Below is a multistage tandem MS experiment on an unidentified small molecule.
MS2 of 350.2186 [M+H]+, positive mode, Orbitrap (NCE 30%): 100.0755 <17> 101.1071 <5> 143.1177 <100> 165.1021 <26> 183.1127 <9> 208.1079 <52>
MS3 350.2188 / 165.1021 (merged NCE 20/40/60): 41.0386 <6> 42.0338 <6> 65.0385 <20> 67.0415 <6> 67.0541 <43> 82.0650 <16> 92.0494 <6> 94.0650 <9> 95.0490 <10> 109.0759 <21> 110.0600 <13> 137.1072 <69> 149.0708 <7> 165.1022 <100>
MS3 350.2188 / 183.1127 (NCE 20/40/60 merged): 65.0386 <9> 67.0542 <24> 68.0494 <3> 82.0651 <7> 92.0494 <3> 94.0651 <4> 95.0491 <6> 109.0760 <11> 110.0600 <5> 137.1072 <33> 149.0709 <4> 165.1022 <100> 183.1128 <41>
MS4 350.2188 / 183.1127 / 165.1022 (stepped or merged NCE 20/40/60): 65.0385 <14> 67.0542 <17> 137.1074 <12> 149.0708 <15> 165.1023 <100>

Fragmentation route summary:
C17H28N5O3+, minus C8H15N3O2 gives C9H13N2O+
C17H28N5O3+, minus C8H13N3O gives C9H15N2O2+, minus H2O gives C9H13N2O+
FORMULA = C17H27N5O3
SMILES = CCc1n[nH]c(=O)c(CNC(=O)N2CCCN(C(C)=O)CC2)c1CC
